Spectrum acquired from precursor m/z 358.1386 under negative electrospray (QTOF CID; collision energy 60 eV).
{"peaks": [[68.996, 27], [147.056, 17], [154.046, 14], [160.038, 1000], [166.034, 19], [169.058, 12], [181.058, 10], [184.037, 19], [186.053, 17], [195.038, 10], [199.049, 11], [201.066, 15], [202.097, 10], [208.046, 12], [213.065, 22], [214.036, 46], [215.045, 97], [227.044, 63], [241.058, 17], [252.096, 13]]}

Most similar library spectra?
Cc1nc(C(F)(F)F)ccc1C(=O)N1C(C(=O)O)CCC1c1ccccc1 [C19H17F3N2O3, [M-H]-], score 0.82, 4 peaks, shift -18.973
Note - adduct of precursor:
[M-H]-
Which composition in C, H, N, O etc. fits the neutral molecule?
C16H20F3N3O3
Name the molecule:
3-{4-[2-methyl-6-(trifluoromethyl)pyridine-3-carbonyl]piperazin-1-yl}butanoic acid
Output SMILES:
Cc1nc(C(F)(F)F)ccc1C(=O)N1CCN(C(C)CC(=O)O)CC1
